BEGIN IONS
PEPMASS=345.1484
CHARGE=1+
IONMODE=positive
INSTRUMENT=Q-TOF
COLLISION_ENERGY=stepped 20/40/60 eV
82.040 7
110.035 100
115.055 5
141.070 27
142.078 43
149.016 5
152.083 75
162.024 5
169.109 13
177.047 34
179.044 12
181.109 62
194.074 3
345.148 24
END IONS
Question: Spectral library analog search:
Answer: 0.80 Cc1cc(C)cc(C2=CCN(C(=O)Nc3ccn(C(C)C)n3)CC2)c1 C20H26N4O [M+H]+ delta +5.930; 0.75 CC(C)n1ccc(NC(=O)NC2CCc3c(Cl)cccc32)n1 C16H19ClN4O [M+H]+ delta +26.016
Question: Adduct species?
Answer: [M+H]+
Question: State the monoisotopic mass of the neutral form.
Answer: 344.1404
Question: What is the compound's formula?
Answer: C18H21ClN4O
Question: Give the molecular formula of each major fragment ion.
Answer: 181.109 C8H13N4O+; 177.047 C11H10Cl+; 169.109 C7H13N4O+; 152.083 C7H10N3O+; 142.078 C11H10+; 141.070 C11H9+; 110.035 C4H4N3O+; 82.040 C3H4N3+
Question: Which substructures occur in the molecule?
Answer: urea, benzene ring, pyrazole, aryl chloride
Question: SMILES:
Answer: CC(C)n1ccc(NC(=O)N2CC=C(c3cccc(Cl)c3)CC2)n1
